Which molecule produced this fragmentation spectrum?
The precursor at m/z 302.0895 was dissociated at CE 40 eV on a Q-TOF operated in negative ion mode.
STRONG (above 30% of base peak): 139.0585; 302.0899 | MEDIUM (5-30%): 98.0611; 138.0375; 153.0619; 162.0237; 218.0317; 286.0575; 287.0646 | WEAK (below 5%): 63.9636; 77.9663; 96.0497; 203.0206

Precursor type [M-H]-; M(neutral) = 302.0895 + 1.0073 = 303.0968 Da.
41 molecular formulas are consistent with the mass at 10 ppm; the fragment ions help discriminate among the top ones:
C13H21NO3S2 +1.6 ppm, 100%
C9H20F2N3O2PS -4.7 ppm, 100%
C10H19F2NO5S +5.2 ppm, 100%
Parsimony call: C13H21NO3S2 (+1.6 ppm, RDBE 4) beats C10H19F2NO5S, which covers the fragments equally but needs more heteroatom kinds.
Can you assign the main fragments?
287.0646 C12H17NO3S2-, loss of a methyl radical (CH3)
286.0575 C12H16NO3S2-, loss of CH4
218.0317 C8H12NO2S2-, loss of C5H8O
162.0237 C5H8NO3S-, loss of C8H12S
139.0585 C8H11S-, loss of C5H9NO3S
98.0611 C5H8NO-, loss of C8H12O2S2
63.9636 O2S-, loss of C13H20NOS
Q: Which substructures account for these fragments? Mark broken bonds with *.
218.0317 *NS(=O)(=O)c1ccc(C(C)(C)C)s1
162.0237 *S(=O)(=O)NC1CCCOC1
139.0585 *c1ccc(C(C)(C)C)s1
98.0611 *NC1CCCOC1
What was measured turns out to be CC(C)(C)c1ccc(S(=O)(=O)NC2CCCOC2)s1, i.e. C13H21NO3S2.
